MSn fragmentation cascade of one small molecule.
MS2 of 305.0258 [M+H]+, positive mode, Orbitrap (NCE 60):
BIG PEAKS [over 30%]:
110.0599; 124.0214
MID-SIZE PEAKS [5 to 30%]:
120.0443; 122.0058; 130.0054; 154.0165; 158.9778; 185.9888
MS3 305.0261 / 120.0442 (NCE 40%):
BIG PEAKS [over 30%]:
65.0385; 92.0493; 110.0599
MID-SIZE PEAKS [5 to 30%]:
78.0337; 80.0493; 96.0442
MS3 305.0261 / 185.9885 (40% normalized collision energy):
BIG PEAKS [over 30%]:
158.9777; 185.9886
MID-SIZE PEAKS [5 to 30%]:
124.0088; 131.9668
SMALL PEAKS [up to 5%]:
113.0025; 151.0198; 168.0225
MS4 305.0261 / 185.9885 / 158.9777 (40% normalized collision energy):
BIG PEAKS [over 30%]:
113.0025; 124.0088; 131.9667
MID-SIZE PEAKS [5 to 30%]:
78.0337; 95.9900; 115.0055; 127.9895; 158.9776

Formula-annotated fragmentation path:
C13H10ClN4OS+, minus C7H5NO gives C6H5ClN3S+, minus CHN gives C5H4ClN2S+
{"formula": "C13H9ClN4OS", "name": "7-chloro-2-[(2-pyridinylmethyl)sulfanyl]-4H-pyrido[1,2-a][1,3,5]triazin-4-one", "smiles": "n1c(SCc2ccccn2)nc(=O)n2cc(Cl)ccc12"}
